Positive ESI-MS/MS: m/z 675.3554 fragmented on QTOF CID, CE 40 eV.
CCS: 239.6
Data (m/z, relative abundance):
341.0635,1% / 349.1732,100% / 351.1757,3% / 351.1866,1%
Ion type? [2M+Na]+. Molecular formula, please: C16H26N2O5. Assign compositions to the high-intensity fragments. 349.1732 C16H26N2NaO5+.
